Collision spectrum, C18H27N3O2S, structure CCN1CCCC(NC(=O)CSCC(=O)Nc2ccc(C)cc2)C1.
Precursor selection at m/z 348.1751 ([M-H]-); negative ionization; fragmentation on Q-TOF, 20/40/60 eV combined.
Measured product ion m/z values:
peaks:
  106.067: 25  # C7H8N-
  144.048: 14  # C6H10NOS-
  148.076: 17  # C9H10NO-
  199.092: 100  # C9H15N2OS-
  314.188: 96
  348.171: 12
CCS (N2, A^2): 197.1
